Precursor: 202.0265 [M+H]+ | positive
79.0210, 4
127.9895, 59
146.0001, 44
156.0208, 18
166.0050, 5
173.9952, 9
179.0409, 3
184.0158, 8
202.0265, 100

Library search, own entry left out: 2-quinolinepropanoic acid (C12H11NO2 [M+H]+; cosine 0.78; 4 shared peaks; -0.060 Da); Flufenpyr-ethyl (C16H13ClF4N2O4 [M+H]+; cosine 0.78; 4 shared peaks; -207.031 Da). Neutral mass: 201.0193. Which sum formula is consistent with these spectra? C8H8ClNO3. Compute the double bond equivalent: 5. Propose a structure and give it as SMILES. O=C(O)c1nc(OCC)ccc1Cl. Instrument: Orbitrap ID-X. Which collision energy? NCE 20%.
